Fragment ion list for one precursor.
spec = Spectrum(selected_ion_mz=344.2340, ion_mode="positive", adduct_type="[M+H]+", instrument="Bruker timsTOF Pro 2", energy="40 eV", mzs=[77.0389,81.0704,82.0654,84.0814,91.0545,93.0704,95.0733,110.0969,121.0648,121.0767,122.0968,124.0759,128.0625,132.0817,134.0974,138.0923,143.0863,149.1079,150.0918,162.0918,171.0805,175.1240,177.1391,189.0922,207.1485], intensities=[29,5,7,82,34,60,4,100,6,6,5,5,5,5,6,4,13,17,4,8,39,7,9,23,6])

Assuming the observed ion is [M+H]+, M is 344.2340 - 1.0073 = 343.2267 Da.
Candidates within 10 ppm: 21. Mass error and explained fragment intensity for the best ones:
C20H29N3O2 +2.2 ppm, 100%
C15H27F2N7 -8.4 ppm, 90%
C16H25N9 +10.0 ppm, 93%
C16H25N9 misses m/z 138.0923; C20H29N3O2 gets it as C8H12NO+.
Consensus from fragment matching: C20H29N3O2 (+2.2 ppm error, RDBE 8).
Formulas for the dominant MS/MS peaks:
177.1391 C11H17N2+, loss of C9H13NO2
171.0805 C12H11O+, loss of C8H19N3O
149.1079 C9H13N2+, loss of C11H17NO2
143.0863 C11H11+, loss of C9H19N3O2
110.0969 C7H12N+, loss of C13H18N2O2
93.0704 C7H9+, loss of C13H21N3O2
91.0545 C7H7+, loss of C13H23N3O2
84.0814 C5H10N+, loss of C15H20N2O2; tetrahydropyridinium (piperidine type)
77.0389 C6H5+, loss of C14H25N3O2; phenyl
Putative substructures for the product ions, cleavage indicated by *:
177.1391 *c1cccc(NC2CCN(*)CC2)c1
110.0969 *C1(N)CC2(CCC2)C1
93.0704 *C1(*)CC2(CCC2)C1
91.0545 *C1(*)CC2(CCC2)C1
Conclusion: 1-{2-aminospiro[3.3]heptane-2-carbonyl}-N-(3-methoxyphenyl)piperidin-4-amine, C20H29N3O2, COc1cccc(NC2CCN(C(=O)C3(N)CC4(CCC4)C3)CC2)c1.
